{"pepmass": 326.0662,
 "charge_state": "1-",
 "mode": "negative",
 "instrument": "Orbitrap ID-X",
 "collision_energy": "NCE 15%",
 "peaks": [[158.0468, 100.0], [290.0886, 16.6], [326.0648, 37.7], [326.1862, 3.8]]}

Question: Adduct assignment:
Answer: [M+Cl]-
Question: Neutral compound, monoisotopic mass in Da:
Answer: 291.0968
Question: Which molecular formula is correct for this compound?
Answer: C12H13N5O4
Question: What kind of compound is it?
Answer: Pyrrolopyrimidine nucleosides and nucleotides
Question: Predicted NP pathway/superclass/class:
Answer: Carbohydrates > Nucleosides > Purine nucleos(t)ides
Question: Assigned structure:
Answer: N#Cc1cn(C2OC(CO)C(O)C2O)c2ncnc(N)c12
Question: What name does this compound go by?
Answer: Toyocamycin
Question: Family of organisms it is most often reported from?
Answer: Streptomycetaceae
